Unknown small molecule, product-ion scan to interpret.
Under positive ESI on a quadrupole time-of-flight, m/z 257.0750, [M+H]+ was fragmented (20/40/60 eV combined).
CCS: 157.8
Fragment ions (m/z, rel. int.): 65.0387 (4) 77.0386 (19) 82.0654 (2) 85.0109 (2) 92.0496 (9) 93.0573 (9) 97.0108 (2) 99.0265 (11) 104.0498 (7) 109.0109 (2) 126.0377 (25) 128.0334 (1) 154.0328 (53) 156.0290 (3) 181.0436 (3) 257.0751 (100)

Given [M+H]+, one obtains M = 257.0750 - 1.0073 = 256.0677 Da.
Searched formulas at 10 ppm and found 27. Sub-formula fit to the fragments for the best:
C6H14ClFN6S +1.6 ppm, 78%
C11H13FN2O2S -1.8 ppm, 97%
C14H12N2OS +2.7 ppm, 97%
Tied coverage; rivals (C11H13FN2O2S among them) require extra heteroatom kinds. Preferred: C14H12N2OS, +2.7 ppm, RDBE 10.
Given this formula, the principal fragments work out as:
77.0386 C6H5+, loss of C8H8N2OS; phenyl
65.0387 C5H5+, loss of C9H8N2OS
Substructures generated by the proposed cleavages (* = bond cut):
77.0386 *c1ccccc1
Conclusion: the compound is Cc1sc2ncnc(Oc3ccccc3)c2c1C, formula C14H12N2OS.
